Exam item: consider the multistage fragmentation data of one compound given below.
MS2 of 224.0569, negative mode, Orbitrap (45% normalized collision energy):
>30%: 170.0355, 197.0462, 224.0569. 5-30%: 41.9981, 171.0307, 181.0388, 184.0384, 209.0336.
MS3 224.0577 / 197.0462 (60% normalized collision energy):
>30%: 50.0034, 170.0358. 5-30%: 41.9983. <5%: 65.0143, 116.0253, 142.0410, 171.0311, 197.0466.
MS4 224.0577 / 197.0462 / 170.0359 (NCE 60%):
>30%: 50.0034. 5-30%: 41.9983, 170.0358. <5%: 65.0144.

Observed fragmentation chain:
C11H6N5O-, minus CHN gives C10H5N4O-, minus CHN gives C9H4N3O-
Adduct: [M-H]-
Formula: C11H7N5O
Class: Pyridines and derivatives / Pyrazolylpyridines
Name: KDM4D-IN-1
Smiles: [nH]1c(=O)c2cccnc2n2nc(C)c(C#N)c12
